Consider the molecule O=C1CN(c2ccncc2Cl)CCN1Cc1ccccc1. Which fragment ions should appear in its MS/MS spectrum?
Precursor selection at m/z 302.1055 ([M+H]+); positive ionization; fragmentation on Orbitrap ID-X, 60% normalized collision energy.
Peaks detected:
above 30% of base peak: [91.0541,113.0025,114.0104,141.0212,155.0369]
5-30%: [127.0182,154.0053,302.1055]
